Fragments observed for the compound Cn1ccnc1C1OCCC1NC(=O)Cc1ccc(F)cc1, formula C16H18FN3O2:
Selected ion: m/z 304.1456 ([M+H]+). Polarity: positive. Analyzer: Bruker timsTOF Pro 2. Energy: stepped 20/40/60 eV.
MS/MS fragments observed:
109.045 26
123.092 14
138.103 12
150.103 32
151.090 16
168.114 18
286.136 10
304.147 100
Collision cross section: 169.1
